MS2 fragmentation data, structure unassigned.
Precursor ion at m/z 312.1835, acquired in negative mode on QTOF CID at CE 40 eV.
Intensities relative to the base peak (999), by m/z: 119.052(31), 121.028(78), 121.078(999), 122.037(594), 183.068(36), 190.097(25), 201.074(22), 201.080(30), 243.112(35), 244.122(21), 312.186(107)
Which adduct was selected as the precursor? [M-H]-. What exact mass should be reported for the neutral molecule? 313.1903. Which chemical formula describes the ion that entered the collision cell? C17H22N5O-. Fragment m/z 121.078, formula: C7H9N2-. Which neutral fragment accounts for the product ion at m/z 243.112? C5H9. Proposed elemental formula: C17H23N5O. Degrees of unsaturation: 9. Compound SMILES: CCc1nnc(C)cc1C(=O)Nc1cnn(C2CCCC2)c1C.
